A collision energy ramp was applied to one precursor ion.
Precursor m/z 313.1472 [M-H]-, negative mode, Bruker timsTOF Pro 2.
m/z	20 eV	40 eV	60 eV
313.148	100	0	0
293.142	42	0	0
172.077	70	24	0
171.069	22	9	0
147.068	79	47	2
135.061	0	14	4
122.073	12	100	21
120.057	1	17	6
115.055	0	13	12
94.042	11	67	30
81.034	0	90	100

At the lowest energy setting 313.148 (C17H18FN4O-) is the base peak; at the highest, 81.034 (C5H5O-) is.
fragments	293.142 C17H17N4O-; 172.077 C11H10NO-; 147.068 C7H7N4-; 135.061 C9H8F-; 122.073 C6H8N3-; 120.057 C6H6N3-; 115.055 C9H7-; 94.042 C4H4N3-
formula	C17H19FN4O
smiles	O=C(NCc1ccc(C2CC2)cc1F)C1CCc2nncn2C1
